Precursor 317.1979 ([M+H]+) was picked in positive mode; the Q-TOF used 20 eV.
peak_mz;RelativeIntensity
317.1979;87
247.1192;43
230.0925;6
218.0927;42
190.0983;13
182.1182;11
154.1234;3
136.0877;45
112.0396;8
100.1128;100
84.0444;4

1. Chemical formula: C17H24N4O2
2. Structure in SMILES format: CCC(CC)N1CC(C(=O)Nc2nccnc2C2CC2)CC1=O
